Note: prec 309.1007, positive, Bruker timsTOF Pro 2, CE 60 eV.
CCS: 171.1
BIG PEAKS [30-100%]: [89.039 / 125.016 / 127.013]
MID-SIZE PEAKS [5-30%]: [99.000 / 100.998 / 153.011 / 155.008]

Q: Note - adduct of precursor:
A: [M+H]+
Q: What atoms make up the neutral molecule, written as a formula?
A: C15H17ClN2O3
Q: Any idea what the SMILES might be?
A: c1cc(C)c(Cl)cc1C(=O)N1CC2(CC(O)CNC2=O)C1
